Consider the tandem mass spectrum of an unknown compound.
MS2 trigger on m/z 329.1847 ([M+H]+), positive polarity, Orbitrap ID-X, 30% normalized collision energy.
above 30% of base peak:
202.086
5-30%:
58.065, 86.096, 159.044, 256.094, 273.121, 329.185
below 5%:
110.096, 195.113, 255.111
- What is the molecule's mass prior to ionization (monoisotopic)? 328.1787
- Calculated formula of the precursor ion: C19H25N2O3+
- Which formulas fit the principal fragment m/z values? 273.121 C15H17N2O3+; 202.086 C12H12NO2+; 159.044 C10H7O2+; 86.096 C5H12N+; 58.065 C3H8N+
- State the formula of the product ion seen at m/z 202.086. C12H12NO2+
- Going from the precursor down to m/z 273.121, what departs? C4H8
- Predicted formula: C19H24N2O3
- Sum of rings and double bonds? 9
- Moieties: amide, tertiary amine, benzene ring, piperidine, furan
- Connectivity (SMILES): CCN1CCC2(CC1)OCCN2C(=O)c1oc2ccccc2c1C
